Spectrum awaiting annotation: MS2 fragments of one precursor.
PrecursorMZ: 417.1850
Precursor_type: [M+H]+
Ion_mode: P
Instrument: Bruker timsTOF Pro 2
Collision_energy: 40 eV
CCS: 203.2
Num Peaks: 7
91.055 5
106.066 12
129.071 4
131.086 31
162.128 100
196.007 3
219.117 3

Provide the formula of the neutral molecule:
C22H28N2O4S
Any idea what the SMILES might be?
CC(C)CNS(=O)(=O)c1ccc(CNC(=O)C2(O)CCc3ccccc3C2)cc1
